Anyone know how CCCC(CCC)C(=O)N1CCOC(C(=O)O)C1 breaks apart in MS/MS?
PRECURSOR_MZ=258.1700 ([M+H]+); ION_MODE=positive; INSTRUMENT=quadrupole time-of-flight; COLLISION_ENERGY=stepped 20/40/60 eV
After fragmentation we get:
- DOMINANT (>30%): 132.0663 [C5H10NO3+] / 86.0604 [C4H8NO+] / 258.1707 [C13H24NO4+]
- INTERMEDIATE (5-30%): 99.1180 [C7H15+] / 127.1122 [C8H15O+] / 212.1654 [C12H22NO2+]
CCS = 157.8
